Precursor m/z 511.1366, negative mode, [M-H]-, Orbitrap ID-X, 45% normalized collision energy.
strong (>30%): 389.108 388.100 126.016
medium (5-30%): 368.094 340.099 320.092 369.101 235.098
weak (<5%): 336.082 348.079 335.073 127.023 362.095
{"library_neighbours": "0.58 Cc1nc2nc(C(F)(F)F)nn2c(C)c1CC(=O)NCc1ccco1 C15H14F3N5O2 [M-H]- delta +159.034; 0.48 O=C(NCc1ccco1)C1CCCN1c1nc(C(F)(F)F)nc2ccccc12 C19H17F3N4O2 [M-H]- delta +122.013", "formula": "C24H22F2N6O3S", "class": "Organic oxygen compounds > Organooxygen compounds > Carbonyl compounds", "groups": "ketone; aniline nitrogen; sulfonamide; benzene ring; pyridine; pyrimidine; aryl fluoride", "smiles": "CCN(C)S(=O)(=O)Nc1ccc(F)c(C(=O)c2c[nH]c3ncc(-c4cnc(C5CC5)nc4)cc23)c1F"}
